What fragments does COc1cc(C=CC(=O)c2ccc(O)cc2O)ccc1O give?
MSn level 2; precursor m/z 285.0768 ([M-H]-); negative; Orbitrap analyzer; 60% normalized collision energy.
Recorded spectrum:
m/z,I(rel),annotation
269.0447,7.3,C15H9O5-
153.0186,8.0,
148.0158,21.1,
135.0080,15.6,C7H3O3-
134.0366,100.0,C8H6O2-
108.0211,9.3,C6H4O2-
92.0262,14.5,C6H4O-
91.0183,42.3,C6H3O-
